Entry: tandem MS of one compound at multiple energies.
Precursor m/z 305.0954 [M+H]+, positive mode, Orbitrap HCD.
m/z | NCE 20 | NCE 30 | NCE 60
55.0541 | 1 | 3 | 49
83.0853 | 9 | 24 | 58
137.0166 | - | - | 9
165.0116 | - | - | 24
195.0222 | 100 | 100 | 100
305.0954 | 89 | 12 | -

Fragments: 195.0222 C8H7N2O2S+; 165.0116 C7H5N2OS+; 83.0853 C6H11+; 55.0541 C4H7+
Formula: C15H16N2O3S
Smiles: O=C(Nc1nc2cc3c(cc2s1)OCO3)C1CCCCC1
